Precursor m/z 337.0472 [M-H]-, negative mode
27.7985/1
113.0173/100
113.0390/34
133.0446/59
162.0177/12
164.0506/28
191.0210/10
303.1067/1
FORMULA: C15H12F2N2O3S
SMILES: O=C(O)c1csc(CNC(=O)C2CC2c2c(F)cccc2F)n1
INSTRUMENT: Bruker timsTOF Pro 2
COLLISION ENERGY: 60 eV
CCS: 186.0
